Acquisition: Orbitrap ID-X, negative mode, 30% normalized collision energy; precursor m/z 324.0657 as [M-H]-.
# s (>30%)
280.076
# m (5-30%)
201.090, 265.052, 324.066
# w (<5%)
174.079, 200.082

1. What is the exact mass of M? 325.0732
2. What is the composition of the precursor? C13H14N3O5S-
3. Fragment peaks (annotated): 280.076 C12H14N3O3S-
4. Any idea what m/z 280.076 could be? C12H14N3O3S-
5. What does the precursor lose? CO2 (carbon dioxide) to 280.076
6. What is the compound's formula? C13H15N3O5S
7. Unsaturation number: 8
8. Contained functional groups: carboxylic acid, methoxy, aniline nitrogen, sulfonamide, benzene ring, pyrazole
9. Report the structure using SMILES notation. COc1ccc(C(=O)O)c(NS(=O)(=O)c2cn(C)nc2C)c1
